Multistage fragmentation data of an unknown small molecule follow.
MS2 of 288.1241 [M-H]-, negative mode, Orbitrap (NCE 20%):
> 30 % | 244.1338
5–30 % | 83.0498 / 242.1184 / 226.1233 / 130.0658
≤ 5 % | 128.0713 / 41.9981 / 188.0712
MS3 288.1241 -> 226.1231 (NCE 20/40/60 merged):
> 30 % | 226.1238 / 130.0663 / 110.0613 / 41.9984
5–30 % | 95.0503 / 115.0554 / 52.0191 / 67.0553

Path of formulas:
C16H18NO4- -(CH2O3)-> C15H16NO-
- Formula: C16H19NO4
- Predicted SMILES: O=C(NC1(C(=O)O)CCc2ccccc21)C1CCCCO1
